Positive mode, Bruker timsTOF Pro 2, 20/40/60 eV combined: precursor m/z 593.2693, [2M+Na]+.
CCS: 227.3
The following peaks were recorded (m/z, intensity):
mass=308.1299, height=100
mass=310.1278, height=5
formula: C14H23NO3S
fragments: 308.1299 C14H23NNaO3S+
